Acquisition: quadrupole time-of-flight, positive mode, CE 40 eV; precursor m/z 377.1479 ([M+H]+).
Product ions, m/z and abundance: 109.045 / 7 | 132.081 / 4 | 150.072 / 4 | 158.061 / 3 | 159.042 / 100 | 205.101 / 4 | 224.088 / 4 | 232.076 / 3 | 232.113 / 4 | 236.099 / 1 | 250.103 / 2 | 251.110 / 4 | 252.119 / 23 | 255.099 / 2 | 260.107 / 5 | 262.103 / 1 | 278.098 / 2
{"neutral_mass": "376.1399", "formula": "C20H19F3N2O2", "rdbe": "11", "smiles": "CN(Cc1ccccc1C(F)(F)F)C(=O)C(=O)Nc1ccc2c(c1)CCC2"}
